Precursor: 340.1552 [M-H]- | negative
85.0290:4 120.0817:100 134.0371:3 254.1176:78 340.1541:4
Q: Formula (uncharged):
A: C20H23NO4
Q: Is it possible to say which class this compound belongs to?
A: Benzenoids > Benzene and substituted derivatives > Phenoxyacetic acid derivatives
Q: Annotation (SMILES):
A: Cc1cc(C)cc(NC(=O)Cc2ccc(OC(C)(C)C(=O)O)cc2)c1
Q: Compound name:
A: Efaproxiral
Q: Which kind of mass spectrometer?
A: Orbitrap ID-X, MSn scans merged into one pseudo-MS2
Q: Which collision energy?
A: merged NCE 15/20/40/60
